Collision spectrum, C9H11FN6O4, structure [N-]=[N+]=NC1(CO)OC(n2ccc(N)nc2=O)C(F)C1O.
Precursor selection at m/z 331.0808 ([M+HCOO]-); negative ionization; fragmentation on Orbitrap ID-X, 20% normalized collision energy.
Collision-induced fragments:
44.9978:38 89.0040:12 110.0245:17 110.0355:100 111.0358:17 148.0511:10 150.0467:25 152.0462:9 154.0414:12 168.0573:54 179.0455:55 180.0407:14 198.0677:25 199.0520:11 222.0511:48 242.0573:36
